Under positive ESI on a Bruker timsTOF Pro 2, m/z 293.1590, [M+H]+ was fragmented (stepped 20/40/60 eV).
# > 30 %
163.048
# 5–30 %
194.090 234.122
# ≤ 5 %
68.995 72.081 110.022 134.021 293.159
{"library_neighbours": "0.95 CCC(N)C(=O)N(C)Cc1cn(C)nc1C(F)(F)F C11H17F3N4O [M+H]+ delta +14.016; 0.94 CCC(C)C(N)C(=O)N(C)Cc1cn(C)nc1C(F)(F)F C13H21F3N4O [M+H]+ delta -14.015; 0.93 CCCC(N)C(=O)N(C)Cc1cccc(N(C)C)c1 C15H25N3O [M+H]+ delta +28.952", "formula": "C12H19F3N4O", "precursor_ion": "C12H20F3N4O+", "fragments": "234.122 C10H15F3N3+; 194.090 C7H11F3N3+; 163.048 C6H6F3N2+; 72.081 C4H10N+", "smiles": "CCCC(N)C(=O)N(C)Cc1cn(C)nc1C(F)(F)F"}
